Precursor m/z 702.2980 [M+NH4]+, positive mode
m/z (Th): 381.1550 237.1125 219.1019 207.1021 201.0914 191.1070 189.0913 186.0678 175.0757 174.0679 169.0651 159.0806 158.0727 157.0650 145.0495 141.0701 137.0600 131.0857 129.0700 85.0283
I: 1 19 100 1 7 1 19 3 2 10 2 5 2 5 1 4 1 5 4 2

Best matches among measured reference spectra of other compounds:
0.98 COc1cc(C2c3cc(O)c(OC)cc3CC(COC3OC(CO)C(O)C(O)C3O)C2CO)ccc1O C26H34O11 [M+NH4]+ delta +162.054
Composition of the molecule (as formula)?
C32H44O16
What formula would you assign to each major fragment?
237.1125 C13H17O4+; 219.1019 C13H15O3+; 201.0914 C13H13O2+; 189.0913 C12H13O2+; 174.0679 C11H10O2+; 159.0806 C11H11O+; 157.0650 C11H9O+; 131.0857 C10H11+
Likely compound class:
Lignan glycosides
Origin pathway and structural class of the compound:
Shikimates and Phenylpropanoids > Lignans
SMILES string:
COc1cc(CC2COC(c3ccc(OC4OC(CO)C(O)C(O)C4O)c(OC)c3)C2CO)ccc1OC1OC(CO)C(O)C(O)C1O
Compound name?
Clemastanin B
Organisms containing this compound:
Sedum sarmentosum
MS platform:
Orbitrap ID-X
Energy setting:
merged NCE 15/20/60
